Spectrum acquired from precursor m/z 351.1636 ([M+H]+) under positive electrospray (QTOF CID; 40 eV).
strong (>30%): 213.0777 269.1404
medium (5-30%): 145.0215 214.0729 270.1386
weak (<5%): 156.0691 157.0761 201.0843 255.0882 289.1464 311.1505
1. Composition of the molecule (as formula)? C17H20F2N4O2
2. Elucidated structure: CC(=O)Nc1cccc(NC(=O)c2nn(CC(C)C)cc2C(F)F)c1
3. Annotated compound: 4-(difluoromethyl)-N-(3-acetamidophenyl)-1-(2-methylpropyl)-1H-pyrazole-3-carboxamide
